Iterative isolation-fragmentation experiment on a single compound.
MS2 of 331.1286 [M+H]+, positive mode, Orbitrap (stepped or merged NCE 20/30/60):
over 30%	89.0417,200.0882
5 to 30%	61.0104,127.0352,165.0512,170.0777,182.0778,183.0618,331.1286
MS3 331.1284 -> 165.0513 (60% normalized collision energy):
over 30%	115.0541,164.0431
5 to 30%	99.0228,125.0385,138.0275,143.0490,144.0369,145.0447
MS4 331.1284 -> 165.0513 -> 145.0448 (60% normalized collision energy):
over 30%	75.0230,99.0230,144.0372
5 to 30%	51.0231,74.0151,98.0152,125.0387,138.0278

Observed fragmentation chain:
C15H21F2N2O2S+ -(C5H14N2O2S)-> C10H7F2+ -(FH)-> C10H6F+
Formula	C15H20F2N2O2S
Smiles	CSCC(C)NC(=O)NC1CCOC1c1ccc(F)c(F)c1
